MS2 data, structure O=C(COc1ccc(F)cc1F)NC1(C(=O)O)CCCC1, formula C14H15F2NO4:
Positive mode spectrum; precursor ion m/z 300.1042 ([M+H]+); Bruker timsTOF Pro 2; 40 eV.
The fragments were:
Peak m/z | Abundance (%)
--- | ---
143.031 | 100
96.081 | 48
115.036 | 37
84.081 | 36
113.020 | 15
97.089 | 13
95.030 | 10
226.104 | 5
125.084 | 4
